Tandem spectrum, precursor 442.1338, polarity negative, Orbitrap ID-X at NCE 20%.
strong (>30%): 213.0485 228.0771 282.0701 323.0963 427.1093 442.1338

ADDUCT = [M-H]-
NEUTRAL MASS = 443.1416
FORMULA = C24H21N5O2S
RDBE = 17
SMILES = Cc1nn(-c2ccccc2)c2sc(C(=O)Nc3c(C)n(C)n(-c4ccccc4)c3=O)cc12
